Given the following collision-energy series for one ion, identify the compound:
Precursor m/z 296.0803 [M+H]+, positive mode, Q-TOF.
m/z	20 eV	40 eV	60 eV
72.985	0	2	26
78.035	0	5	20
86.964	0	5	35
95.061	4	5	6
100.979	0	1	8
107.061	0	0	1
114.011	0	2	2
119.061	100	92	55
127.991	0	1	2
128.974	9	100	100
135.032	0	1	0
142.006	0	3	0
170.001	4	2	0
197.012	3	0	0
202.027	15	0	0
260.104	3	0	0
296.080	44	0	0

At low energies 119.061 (C7H7N2+) dominates the spectrum; 128.974 (C5H2ClO2+) does so at high energies.
formula	C13H14ClN3O3
smiles	COC1CC(c2ncc[nH]2)N(C(=O)c2ccoc2Cl)C1
